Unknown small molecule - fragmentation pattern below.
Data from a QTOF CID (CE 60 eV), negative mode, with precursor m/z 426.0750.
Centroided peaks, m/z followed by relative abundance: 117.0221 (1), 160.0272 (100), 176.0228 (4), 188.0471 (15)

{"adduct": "[M-H]-", "neutral_mass": "427.0814", "precursor_ion": "C18H15F3N3O4S-", "formula": "C18H16F3N3O4S", "rdbe": "11", "groups": "sulfonamide, benzene ring, pyrimidine, trifluoromethyl", "smiles": "CC(c1cccc(C(F)(F)F)c1)N(C)S(=O)(=O)c1ccc2[nH]c(=O)[nH]c(=O)c2c1"}
